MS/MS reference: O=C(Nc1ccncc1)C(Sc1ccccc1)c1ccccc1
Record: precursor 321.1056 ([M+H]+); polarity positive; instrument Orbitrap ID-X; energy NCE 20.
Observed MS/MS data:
major (> 30 %): m/z 212.0944 [C13H12N2O+] / 321.1054 [C19H17N2OS+]
moderate (5–30 %): m/z 95.0603 [C5H7N2+] / 183.0917 [C12H11N2+]
